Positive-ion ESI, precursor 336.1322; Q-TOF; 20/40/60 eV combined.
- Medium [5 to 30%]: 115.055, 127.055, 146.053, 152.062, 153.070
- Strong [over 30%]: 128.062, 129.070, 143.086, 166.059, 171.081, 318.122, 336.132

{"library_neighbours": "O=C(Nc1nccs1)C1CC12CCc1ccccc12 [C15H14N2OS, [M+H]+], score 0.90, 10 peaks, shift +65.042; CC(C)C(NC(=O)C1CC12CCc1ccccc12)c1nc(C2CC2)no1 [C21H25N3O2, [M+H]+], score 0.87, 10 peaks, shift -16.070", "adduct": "[M+H]+", "formula": "C17H16F3N3O", "precursor_ion": "C17H17F3N3O+", "smiles": "O=C(Nc1ccn(CC(F)(F)F)n1)C1CC12CCc1ccccc12", "name": "N-[1-(2,2,2-trifluoroethyl)-1H-pyrazol-3-yl]-2',3'-dihydrospiro[cyclopropane-1,1'-indene]-3-carboxamide"}
